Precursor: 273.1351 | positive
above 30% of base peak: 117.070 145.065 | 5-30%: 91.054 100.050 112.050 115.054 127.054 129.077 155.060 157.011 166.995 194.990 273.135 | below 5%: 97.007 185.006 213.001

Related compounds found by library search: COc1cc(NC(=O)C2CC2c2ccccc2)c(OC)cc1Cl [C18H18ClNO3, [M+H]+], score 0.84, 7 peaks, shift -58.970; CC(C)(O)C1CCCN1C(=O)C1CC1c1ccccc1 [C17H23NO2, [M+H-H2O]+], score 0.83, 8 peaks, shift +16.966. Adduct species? [M+H]+. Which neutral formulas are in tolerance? C9H19F3N4S (-1.6 ppm), C8H22Cl2N6 (-1.8 ppm), C14H16N4O2 (+1.8 ppm), C11H17FN4O3 (-2.4 ppm), C12H21N2O3P (-4.2 ppm); 11 CHNOPSFCl formulas within 5 ppm. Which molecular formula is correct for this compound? C14H16N4O2. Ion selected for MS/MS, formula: C14H17N4O2+. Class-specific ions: 91.054 = benzyl/tropylium. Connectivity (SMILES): O=C(NCCc1n[nH]c(=O)[nH]1)C1CC1c1ccccc1. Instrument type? Orbitrap ID-X. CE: NCE 20/30/60 merged.
